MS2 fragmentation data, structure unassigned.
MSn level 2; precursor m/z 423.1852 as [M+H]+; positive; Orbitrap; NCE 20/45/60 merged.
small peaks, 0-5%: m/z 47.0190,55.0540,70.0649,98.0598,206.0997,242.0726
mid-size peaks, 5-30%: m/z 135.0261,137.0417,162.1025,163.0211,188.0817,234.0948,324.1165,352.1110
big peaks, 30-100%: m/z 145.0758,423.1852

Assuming [M+H]+, what neutral mass results? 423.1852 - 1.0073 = 422.1779 Da.
5 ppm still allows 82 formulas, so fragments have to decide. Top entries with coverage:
C15H28ClFN8OS 0.0 ppm, 98%
C23H26N4O2S +0.7 ppm, 99%
C13H24F2N10O2S +1.6 ppm, 98%
Looks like C23H26N4O2S is the answer: fragments fit, +0.7 ppm, RDBE 13.
Interpretation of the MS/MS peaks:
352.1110 C19H18N3O2S+, loss of pyrrolidine (C4H9N)
324.1165 C18H18N3OS+, loss of C5H9NO
234.0948 C13H16NOS+, loss of C10H11N3O
162.1025 C9H12N3+, loss of C14H15NO2S
145.0758 C9H9N2+, loss of C14H18N2O2S
137.0417 C8H9S+, loss of C15H18N4O2
135.0261 C8H7S+, loss of C15H20N4O2
Here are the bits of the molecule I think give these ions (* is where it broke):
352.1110 *C(=O)c1cc2c(s1)CCC(C(=O)NCc1nc3ccccc3n1C)C2
324.1165 *c1cc2c(s1)CCC(C(=O)NCc1nc3ccccc3n1C)C2
234.0948 *C1CCc2sc(C(=O)N3CCCC3)cc2C1
162.1025 *NCc1nc2ccccc2n1C
Structure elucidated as Cn1c(CNC(=O)C2CCc3sc(C(=O)N4CCCC4)cc3C2)nc2ccccc21; its formula is C23H26N4O2S.
